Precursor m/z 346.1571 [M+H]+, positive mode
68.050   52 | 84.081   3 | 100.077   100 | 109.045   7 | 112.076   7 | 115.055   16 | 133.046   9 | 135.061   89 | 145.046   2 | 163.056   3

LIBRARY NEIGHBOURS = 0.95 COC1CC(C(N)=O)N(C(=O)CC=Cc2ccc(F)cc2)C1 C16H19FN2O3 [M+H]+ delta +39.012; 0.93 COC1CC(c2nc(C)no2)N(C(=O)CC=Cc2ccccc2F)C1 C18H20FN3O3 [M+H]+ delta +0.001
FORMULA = C18H20FN3O3
GROUPS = amide; methoxy; benzene ring; pyrrolidine; aryl fluoride
SMILES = COC1CC(c2nc(C)no2)N(C(=O)CC=Cc2cccc(F)c2)C1
INSTRUMENT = Bruker timsTOF Pro 2
COLLISION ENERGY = 40 eV
CCS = 184.0
